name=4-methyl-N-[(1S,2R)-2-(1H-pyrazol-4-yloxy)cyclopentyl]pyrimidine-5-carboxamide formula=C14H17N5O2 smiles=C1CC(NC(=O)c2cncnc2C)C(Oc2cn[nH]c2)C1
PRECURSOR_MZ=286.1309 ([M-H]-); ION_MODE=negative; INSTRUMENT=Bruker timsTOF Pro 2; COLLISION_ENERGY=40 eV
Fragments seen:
82.0174 [0.40], 93.0459 [1.00] [C5H5N2-]
